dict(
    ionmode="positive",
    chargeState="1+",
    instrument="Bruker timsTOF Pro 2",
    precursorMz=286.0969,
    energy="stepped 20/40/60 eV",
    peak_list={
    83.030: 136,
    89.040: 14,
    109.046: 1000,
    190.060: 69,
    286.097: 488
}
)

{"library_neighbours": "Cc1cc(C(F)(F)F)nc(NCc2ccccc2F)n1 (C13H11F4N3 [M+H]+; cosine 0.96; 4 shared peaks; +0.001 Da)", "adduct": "[M+H]+", "formula": "C13H11F4N3", "fragments": "190.060 C7H7F3N3+, 109.046 C7H6F+", "groups": "benzene ring; pyrimidine; trifluoromethyl; aryl fluoride", "smiles": "c1ccc(CNc2nc(C)cc(C(F)(F)F)n2)cc1F"}
